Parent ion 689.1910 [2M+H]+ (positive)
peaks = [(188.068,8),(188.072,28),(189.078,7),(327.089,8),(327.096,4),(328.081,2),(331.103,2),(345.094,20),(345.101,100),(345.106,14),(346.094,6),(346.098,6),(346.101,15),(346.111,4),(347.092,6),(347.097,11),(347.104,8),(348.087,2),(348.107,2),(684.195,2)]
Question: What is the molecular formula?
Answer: C18H17ClN2O3
Question: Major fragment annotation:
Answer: 345.101 C18H18ClN2O3+; 327.089 C18H16ClN2O2+; 188.072 C11H10NO2+
Question: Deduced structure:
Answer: COc1cccc(-c2cnc(CNc3cc(CO)ccc3Cl)o2)c1
Question: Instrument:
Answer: Bruker timsTOF Pro 2
Question: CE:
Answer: 20 eV
